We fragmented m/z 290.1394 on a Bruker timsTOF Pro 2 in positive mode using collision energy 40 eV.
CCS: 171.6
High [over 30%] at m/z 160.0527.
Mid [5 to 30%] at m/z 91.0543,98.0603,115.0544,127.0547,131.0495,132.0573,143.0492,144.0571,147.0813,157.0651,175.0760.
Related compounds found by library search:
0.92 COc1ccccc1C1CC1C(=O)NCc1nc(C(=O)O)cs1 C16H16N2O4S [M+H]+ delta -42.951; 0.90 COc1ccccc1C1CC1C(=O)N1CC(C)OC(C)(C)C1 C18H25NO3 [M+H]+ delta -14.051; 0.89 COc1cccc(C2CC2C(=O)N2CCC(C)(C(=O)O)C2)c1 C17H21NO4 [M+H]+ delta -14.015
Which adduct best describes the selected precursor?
[M+H]+
What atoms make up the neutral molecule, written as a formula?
C16H19NO4
Substructures:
carboxylic acid; amide; methoxy; benzene ring; pyrrolidine
What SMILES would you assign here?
COc1cccc(C2CC2C(=O)N2CCC(C(=O)O)C2)c1
Give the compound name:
1-[2-(3-methoxyphenyl)cyclopropanecarbonyl]pyrrolidine-3-carboxylic acid
